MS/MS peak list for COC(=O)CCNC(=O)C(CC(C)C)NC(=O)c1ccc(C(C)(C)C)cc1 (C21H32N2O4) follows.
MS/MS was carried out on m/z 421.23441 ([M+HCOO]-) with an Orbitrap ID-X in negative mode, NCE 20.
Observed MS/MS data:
44.99788, 23; 289.19107, 100; 375.22751, 12
